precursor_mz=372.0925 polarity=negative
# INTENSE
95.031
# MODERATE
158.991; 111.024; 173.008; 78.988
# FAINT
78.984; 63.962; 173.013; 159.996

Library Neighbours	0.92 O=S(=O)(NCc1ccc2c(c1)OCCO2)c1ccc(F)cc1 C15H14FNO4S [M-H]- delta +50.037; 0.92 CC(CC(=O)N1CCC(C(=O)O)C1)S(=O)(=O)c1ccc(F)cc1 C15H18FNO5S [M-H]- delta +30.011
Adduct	[M+HCOO]-
Formula	C15H18FNO4S
Fragments	173.008 C7H6FO2S-, 95.031 C6H4F-, 78.988 CH3O2S-
Groups	amide, sulfone, benzene ring, aryl fluoride
Smiles	C1COCC12CC2C(=O)NCCS(=O)(=O)c1ccc(F)cc1
Instrument	Bruker timsTOF Pro 2
Collision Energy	60 eV
Ccs	178.1
